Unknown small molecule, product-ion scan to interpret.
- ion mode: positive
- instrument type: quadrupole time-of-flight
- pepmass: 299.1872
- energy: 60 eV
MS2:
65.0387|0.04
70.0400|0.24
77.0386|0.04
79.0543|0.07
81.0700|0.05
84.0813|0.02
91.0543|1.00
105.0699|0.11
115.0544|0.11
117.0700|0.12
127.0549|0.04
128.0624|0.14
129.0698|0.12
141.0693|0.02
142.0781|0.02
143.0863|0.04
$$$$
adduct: [M+H]+
diagnostic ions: 91.0543 = benzyl/tropylium; 77.0386 = phenyl
formula: C17H22N4O
rdbe: 9
smiles: CC(C(=O)NC1(Cc2ccccc2)CCCC1)n1cncn1
